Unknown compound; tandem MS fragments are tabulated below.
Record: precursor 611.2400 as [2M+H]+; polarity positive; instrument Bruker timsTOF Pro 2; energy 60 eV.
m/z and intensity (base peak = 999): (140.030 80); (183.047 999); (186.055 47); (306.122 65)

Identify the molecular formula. C15H16FN3O3. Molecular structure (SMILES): COc1cc(F)c(C(=O)N2CCc3[nH]ncc3C2)cc1OC.
